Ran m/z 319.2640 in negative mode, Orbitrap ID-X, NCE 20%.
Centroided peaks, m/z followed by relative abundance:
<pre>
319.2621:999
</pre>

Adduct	[M-H]-
Candidate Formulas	C21H36O2 (-0.8 ppm), C16H37ClN4 (+1.9 ppm), C14H33FN6O (+4.0 ppm); 5 CHNOPSFCl formulas within 5 ppm
Formula	C21H36O2
